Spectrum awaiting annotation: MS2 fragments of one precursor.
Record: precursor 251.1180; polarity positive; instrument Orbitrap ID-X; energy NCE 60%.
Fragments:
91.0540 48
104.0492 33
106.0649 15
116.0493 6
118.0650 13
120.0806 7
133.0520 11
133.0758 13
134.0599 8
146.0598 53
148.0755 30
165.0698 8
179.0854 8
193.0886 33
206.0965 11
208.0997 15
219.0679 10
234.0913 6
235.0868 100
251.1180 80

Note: [M+H]+ assumed; M = 251.1180 - 1.0073 = 250.1107 Da.
Within 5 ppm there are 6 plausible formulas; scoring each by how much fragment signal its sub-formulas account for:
C16H14N2O +0.4 ppm, 100%
C8H16ClFN6 -0.7 ppm, 40%
C6H12F2N8O +2.0 ppm, 100%
C8H18N4O3S +3.0 ppm, 45%
C13H15FN2O2 -4.1 ppm, 82%
Fragment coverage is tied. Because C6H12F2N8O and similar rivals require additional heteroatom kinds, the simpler C16H14N2O is chosen (+0.4 ppm; RDBE 11).
Sub-formulas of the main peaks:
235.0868 C15H11N2O+, loss of CH4
219.0679 C15H9NO+, loss of CH6N
208.0997 C14H12N2+, loss of C2H3O
133.0758 C8H9N2+, loss of C8H6O
91.0540 C7H7+, loss of C9H8N2O; benzyl/tropylium
State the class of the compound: Organoheterocyclic compounds > Diazanaphthalenes
What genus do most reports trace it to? Glycosmis
Answer: Arborine; C16H14N2O; Cn1c(Cc2ccccc2)nc(=O)c2ccccc21
